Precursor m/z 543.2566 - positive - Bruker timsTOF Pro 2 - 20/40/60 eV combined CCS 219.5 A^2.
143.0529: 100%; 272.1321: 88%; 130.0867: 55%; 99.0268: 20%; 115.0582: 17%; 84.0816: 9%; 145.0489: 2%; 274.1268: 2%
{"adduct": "[2M+H]+", "neutral_mass": "271.1242", "formula": "C13H21NO3S", "diagnostic_ions": "84.0816 = tetrahydropyridinium (piperidine type)", "smiles": "O=C(O)C1CCCCN1C(=O)CC1CCSCC1"}
